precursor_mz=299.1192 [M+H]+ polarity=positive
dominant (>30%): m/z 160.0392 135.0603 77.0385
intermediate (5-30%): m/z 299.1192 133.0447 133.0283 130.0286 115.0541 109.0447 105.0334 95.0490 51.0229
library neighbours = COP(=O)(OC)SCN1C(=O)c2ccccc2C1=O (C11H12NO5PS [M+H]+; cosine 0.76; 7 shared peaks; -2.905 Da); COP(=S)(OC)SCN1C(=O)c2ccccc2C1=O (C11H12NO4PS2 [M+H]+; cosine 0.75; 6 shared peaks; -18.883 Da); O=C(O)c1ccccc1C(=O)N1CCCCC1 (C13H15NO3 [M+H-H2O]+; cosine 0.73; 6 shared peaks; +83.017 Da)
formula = C17H15FN2O2
fragments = 160.0392 C9H6NO2+, 135.0603 C9H8F+, 77.0385 C6H5+
diagnostic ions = 109.0447 = fluorobenzyl, 105.0334 = benzoyl, 77.0385 = phenyl
groups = imide, primary amine, benzene ring, aryl fluoride
smiles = c1c(F)cccc1CC(N)CN1C(=O)c2ccccc2C1=O
instrument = Orbitrap ID-X, MSn scans merged into one pseudo-MS2
collision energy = NCE 20/30/40/60 merged
